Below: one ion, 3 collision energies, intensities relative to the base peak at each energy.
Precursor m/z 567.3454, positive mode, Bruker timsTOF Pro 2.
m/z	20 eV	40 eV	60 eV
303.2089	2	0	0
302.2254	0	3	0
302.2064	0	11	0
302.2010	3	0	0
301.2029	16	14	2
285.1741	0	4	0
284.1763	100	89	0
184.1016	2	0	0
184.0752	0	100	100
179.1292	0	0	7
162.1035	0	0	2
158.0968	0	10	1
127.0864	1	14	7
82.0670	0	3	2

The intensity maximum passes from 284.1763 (C17H22N3O+) at low energy to 184.0752 (C12H10NO+) at high energy.
Question: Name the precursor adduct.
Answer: [2M+H]+
Question: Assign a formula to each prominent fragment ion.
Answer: 284.1763 C17H22N3O+; 184.0752 C12H10NO+; 158.0968 C11H12N+; 127.0864 C6H11N2O+
Question: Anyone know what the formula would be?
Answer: C17H21N3O
Question: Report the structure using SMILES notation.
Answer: Cn1c(C(=O)N2CCC(CN)C2)ccc1-c1ccccc1
Question: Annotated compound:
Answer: 1-[1-(1-methyl-5-phenyl-1H-pyrrole-2-carbonyl)pyrrolidin-3-yl]methanamine
